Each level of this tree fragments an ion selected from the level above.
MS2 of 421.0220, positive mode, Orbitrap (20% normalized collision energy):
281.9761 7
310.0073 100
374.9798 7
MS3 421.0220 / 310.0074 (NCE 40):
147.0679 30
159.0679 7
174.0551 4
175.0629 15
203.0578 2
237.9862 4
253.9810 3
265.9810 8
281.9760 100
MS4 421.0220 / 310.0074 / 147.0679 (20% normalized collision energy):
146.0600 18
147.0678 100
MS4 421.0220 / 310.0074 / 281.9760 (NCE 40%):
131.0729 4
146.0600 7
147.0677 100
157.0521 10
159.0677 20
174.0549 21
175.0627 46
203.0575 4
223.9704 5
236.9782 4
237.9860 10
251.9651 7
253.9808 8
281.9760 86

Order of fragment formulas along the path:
C18H18BrN2O3S+, minus C5H5NS gives C13H13BrNO3+, minus C2H4 gives C11H9BrNO3+
Question: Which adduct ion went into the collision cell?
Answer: [M+H]+
Question: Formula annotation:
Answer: C18H17BrN2O3S
Question: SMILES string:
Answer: CCOC(=O)c1c(CSc2ccccn2)n(C)c2cc(Br)c(O)cc12
